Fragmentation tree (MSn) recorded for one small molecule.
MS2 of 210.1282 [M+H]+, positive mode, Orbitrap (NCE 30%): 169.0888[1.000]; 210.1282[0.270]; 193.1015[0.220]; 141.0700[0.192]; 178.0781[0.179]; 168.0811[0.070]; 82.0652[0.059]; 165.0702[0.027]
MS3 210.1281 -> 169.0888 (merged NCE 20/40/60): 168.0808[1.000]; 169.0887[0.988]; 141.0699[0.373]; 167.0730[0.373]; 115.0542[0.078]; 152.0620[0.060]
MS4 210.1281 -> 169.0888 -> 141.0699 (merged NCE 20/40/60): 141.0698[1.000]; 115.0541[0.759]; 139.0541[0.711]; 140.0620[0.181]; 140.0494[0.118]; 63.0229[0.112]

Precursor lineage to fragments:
C15H16N+ -(C3H5)-> C12H11N+ -(CH2N)-> C11H9+
What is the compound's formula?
C15H15N
Give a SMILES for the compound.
c1ccc2cc(C34CNCC3C4)ccc2c1
Exam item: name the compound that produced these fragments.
Centanafadine
